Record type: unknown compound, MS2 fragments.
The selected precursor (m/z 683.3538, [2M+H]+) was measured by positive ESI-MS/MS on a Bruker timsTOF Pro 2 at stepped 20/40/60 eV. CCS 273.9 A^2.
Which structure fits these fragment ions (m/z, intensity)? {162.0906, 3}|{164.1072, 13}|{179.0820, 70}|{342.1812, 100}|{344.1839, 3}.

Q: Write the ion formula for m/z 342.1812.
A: C19H24N3O3+
Q: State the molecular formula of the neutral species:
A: C19H23N3O3
Q: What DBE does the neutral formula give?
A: 10
Q: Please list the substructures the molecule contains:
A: amide; methoxy; benzene ring; pyrazole
Q: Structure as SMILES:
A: COc1ccc2c(c1)CCCN2C(=O)c1n[nH]c2c1CC(C)OC2C
